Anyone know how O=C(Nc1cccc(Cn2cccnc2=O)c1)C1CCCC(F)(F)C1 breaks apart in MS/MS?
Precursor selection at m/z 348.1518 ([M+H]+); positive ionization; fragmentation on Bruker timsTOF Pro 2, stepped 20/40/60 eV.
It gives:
>30% at m/z 252.120 [C14H16F2NO+].
5-30% at m/z 348.152 [C18H20F2N3O2+], 106.065 [C7H8N+], 232.114, 328.146 [C18H19FN3O2+], 99.061 [C6H8F+], 212.108, 204.119.
<5% at m/z 184.113, 79.054 [C6H7+], 97.045 [C6H6F+], 77.039 [C6H5+], 91.055 [C7H7+], 108.081 [C7H10N+], 169.093.
